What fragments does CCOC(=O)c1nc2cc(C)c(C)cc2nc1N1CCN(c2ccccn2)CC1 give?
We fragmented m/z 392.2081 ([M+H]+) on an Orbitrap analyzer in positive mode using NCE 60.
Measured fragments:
96.0441 <7>
107.0601 <8>
119.0601 <14>
121.0758 <100>
145.0758 <7>
157.0758 <6>
173.1072 <8>
175.0864 <6>
198.1023 <25>
200.1180 <32>
224.1182 <7>
226.0975 <8>
234.1026 <10>
240.1129 <12>
252.1130 <18>
328.1554 <6>
